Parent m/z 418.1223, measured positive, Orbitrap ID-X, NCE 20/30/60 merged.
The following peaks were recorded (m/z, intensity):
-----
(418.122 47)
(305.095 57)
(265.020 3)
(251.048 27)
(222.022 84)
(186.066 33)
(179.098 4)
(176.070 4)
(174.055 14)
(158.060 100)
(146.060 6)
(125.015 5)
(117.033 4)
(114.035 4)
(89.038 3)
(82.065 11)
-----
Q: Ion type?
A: [M+H]+
Q: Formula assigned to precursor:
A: C20H21FN3O4S+
Q: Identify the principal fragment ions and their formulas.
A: 305.095 C15H17N2O3S+, 222.022 C10H8NO3S+, 158.060 C10H8NO+
Q: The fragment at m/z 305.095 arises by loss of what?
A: C5H4FNO
Q: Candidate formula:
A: C20H20FN3O4S
Q: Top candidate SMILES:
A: Cc1nc(-c2ccc(S(=O)(=O)N3CCC(COc4ccc(F)cn4)C3)cc2)co1
